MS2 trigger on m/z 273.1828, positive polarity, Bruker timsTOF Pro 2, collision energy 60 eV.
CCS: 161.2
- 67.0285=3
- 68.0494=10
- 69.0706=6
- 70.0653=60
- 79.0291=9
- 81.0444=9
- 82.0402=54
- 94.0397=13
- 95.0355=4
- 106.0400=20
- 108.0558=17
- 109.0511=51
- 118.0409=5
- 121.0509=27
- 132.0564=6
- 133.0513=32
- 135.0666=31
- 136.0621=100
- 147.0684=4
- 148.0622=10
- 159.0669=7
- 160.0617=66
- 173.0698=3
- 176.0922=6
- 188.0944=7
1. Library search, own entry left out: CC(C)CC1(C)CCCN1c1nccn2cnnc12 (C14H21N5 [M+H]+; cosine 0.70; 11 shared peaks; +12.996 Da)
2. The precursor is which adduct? [M+H]+
3. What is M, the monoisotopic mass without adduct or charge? 272.1749
4. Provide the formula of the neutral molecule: C14H20N6
5. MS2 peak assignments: 160.0617 C7H6N5+, 136.0621 C5H6N5+, 133.0513 C6H5N4+, 121.0509 C5H5N4+, 70.0653 C4H8N+
6. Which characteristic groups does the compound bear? tertiary amine; pyrrolidine
7. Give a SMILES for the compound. c1cn2cnnc2c(NC2CCN(C3CCCC3)C2)n1
